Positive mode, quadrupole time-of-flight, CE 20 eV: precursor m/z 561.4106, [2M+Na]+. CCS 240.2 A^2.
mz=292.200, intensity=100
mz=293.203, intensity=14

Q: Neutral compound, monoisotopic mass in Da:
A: 269.2103
Q: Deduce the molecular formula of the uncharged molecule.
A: C14H27N3O2
